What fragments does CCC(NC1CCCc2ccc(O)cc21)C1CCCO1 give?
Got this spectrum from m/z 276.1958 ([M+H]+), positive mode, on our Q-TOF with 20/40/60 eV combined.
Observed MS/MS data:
HIGH (above 30% of base peak): [147.0807]
MID (5-30%): [91.0546 / 107.0495 / 113.0965 / 119.0858 / 130.1231 / 131.0494 / 132.0573]
Ion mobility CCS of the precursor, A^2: 166.4
